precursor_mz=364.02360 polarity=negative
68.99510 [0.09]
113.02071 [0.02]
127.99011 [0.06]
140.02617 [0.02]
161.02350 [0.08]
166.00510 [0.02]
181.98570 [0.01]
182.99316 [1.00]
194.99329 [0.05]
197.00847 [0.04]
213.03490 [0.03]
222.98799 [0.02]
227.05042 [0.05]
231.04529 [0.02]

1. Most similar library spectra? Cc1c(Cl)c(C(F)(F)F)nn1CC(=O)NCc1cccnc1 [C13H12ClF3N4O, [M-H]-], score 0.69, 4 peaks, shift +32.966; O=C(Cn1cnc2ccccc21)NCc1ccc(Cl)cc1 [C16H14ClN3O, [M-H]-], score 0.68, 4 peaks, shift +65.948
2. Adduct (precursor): [M-H]-
3. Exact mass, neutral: 365.0310
4. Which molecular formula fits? C14H12Cl2F3N3O
5. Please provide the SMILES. Cc1cccc(NC(=O)Cn2nc(C(F)(F)F)c(Cl)c2C)c1Cl
6. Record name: N-(2-chloro-3-methylphenyl)-2-[4-chloro-5-methyl-3-(trifluoromethyl)-1H-pyrazol-1-yl]acetamide
7. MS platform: Orbitrap ID-X
8. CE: 60% (normalized)
